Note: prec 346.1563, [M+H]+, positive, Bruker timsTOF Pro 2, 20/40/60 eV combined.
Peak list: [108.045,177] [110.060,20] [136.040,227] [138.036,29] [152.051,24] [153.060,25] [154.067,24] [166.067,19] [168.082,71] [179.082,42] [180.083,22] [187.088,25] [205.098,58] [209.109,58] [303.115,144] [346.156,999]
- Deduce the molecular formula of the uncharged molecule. C18H20FN3O3
- Notes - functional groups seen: amide; methoxy; aniline nitrogen; benzene ring; pyridine; piperazine; aryl fluoride
- Write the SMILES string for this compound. COc1ccc(F)c(N2CCN(C(=O)c3cc(C)nc(O)c3)CC2)c1
